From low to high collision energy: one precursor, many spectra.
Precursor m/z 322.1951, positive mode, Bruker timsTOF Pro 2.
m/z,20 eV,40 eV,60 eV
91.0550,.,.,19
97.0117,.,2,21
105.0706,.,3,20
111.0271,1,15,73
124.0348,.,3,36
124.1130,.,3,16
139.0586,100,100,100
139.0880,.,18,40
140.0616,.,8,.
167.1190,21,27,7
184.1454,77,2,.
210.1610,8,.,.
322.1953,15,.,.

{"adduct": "[M+H]+", "formula": "C17H27N3OS", "smiles": "Cc1cc(C(C)NC(=O)N2CCC(N3CCCC3)C2)c(C)s1"}
